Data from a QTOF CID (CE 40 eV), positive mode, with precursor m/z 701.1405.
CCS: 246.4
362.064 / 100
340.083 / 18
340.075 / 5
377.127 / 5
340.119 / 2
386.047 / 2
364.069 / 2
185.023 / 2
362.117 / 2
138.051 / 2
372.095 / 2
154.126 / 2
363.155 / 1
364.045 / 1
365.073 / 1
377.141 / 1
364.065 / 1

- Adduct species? [2M+Na]+
- Chemical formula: C13H16F3NO4S
- Annotated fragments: 362.064 C13H16F3NNaO4S+
- SMILES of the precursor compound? COc1ccc(C)cc1S(=O)(=O)N1CCC(O)(C(F)(F)F)C1
